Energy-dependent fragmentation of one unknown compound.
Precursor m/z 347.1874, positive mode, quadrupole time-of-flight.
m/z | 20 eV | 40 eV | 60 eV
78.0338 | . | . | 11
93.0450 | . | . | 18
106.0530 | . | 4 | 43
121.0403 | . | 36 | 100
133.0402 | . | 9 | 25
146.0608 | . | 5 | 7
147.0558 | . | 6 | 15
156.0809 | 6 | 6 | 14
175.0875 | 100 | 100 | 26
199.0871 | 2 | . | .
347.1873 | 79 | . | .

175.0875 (C10H11N2O+) rules the low-energy spectrum, and 121.0403 (C6H5N2O+) rules the high-energy one.
ADDUCT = [M+H]+
FRAGMENTS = 175.0875 C10H11N2O+, 156.0809 C11H10N+, 147.0558 C8H7N2O+, 133.0402 C7H5N2O+, 121.0403 C6H5N2O+, 106.0530 C6H6N2+, 93.0450 C5H5N2+, 78.0338 C5H4N+
FORMULA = C21H22N4O
SMILES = O=C(NCCc1cccc2cccnc12)c1ccc(NCC2CC2)nc1
